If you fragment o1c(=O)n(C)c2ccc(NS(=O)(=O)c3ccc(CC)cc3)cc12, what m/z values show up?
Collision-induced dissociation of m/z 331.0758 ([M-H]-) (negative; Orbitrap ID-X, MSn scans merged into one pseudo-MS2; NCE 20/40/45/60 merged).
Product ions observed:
50.0035:4%
63.9623:30% O2S-
65.0144:3%
65.9984:9%
67.0063:5%
169.0329:42% C8H9O2S-
181.0532:3%
196.0768:5%
209.0846:3%
223.0877:8%
225.0795:37%
237.0671:3%
251.0827:6%
252.0903:55%
316.0522:14% C15H12N2O4S-
331.0759:100% C16H15N2O4S-
